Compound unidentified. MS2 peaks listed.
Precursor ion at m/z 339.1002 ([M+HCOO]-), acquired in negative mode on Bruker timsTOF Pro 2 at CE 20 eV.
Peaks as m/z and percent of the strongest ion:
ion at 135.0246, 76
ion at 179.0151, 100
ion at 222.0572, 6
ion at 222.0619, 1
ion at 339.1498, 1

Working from [M+HCOO]-: M = 339.1002 - 44.9982 = 294.1020 Da.
Elemental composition C14H15FN2O4 (+1.4 ppm, RDBE 8), picked from 38 formulas within 10 ppm.
Key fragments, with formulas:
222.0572 C11H9FNO3-, loss of C4H7NO3
179.0151 C9H4FO3-, loss of C6H12N2O3
135.0246 C8H4FO-, loss of C7H12N2O5
Bond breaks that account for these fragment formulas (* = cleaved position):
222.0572 *NCCOC(=O)c1cc2cc(F)ccc2o1
179.0151 *OC(=O)c1cc2cc(F)ccc2o1
135.0246 *c1cc2cc(F)ccc2o1
This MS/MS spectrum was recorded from CCNC(=O)NCCOC(=O)c1cc2cc(F)ccc2o1, which has the formula C14H15FN2O4.
